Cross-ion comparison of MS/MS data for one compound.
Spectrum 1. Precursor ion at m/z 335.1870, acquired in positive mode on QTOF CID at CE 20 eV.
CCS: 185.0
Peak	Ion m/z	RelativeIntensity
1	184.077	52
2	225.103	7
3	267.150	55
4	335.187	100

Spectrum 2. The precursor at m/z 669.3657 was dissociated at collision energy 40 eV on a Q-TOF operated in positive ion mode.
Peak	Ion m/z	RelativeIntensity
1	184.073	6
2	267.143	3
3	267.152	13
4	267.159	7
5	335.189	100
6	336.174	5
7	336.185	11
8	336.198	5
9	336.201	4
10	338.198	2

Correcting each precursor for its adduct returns 334.1797 from 335.1870 as [M+H]+, 334.1792 from 669.3657 as [2M+H]+.
Which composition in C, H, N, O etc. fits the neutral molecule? C20H22N4O. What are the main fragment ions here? from the [2M+H]+ precursor, 335.189 C20H23N4O+; 267.159 C16H19N4+. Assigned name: 4-[3-(1H-imidazol-1-yl)piperidine-1-carbonyl]-2,6-dimethylquinoline. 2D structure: Cc1ccc2nc(C)cc(C(=O)N3CCCC(n4ccnc4)C3)c2c1.
